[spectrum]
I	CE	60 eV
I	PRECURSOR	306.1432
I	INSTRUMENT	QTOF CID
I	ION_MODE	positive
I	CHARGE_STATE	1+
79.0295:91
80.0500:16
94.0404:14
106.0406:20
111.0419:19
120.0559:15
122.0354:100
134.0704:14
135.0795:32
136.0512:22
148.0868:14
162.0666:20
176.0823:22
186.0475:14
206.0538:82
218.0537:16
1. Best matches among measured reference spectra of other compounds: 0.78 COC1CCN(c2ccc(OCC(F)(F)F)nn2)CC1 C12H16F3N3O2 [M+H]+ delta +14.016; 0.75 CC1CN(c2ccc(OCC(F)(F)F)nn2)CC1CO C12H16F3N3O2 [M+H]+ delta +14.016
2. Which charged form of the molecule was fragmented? [M+H]+
3. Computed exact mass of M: 305.1351
4. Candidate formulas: C13H18F3N3O2 (+2.7 ppm), C12H23ClF3NO2 (-3.3 ppm), C16H17F2N3O (+6.4 ppm); 24 CHNOPSFCl formulas within 10 ppm
5. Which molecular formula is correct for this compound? C13H18F3N3O2
6. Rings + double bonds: 5
7. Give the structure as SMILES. COCC1(C)CCN(c2ccc(OCC(F)(F)F)nn2)C1
